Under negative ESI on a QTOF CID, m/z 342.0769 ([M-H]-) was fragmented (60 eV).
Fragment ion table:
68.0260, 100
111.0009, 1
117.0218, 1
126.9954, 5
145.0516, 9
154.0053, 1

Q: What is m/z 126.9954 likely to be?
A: C6H4ClO-
Q: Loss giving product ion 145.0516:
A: C9H8ClNO2
Q: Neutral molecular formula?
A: C16H14ClN5O2
Q: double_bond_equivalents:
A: 12
Q: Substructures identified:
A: amide; methoxy; benzene ring; pyridine; aryl chloride
Q: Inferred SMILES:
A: COc1ccc(Cl)cc1CNC(=O)c1ccnc(-n2cncn2)c1
